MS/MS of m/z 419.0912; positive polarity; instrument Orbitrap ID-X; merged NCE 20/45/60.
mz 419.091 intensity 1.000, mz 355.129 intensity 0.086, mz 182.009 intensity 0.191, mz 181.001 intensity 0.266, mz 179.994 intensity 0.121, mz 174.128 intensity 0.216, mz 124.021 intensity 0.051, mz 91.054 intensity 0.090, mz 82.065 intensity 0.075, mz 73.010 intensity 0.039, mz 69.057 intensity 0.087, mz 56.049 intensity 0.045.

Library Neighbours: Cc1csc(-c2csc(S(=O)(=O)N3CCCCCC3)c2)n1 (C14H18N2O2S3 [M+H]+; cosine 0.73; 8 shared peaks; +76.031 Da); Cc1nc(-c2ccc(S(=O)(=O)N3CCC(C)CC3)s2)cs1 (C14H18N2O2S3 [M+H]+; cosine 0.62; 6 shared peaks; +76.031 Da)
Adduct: [M+H]+
Neutral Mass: 418.0843
Formula: C20H22N2O2S3
Fragments: 182.009 C8H8NS2+; 181.001 C8H7NS2+; 179.994 C8H6NS2+; 174.128 C12H16N+; 91.054 C7H7+; 82.065 C5H8N+; 69.057 C4H7N+; 56.049 C3H6N+
Smiles: Cc1csc(-c2csc(S(=O)(=O)N3CCC(Cc4ccccc4)CC3)c2)n1
Name: 4-BENZYL-1-{[4-(4-METHYL-1,3-THIAZOL-2-YL)THIOPHEN-2-YL]SULFONYL}PIPERIDINE
